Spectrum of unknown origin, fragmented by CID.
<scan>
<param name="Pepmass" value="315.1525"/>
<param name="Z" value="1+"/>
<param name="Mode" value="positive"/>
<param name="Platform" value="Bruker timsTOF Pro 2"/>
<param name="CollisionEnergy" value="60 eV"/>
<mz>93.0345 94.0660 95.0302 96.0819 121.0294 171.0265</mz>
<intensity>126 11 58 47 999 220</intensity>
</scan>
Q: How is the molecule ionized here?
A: [M+H]+
Q: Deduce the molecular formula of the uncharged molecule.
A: C15H20F2N2O3
Q: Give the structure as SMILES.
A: O(C)CCN1CCC(NC(=O)c2ccc(OC(F)F)cc2)C1
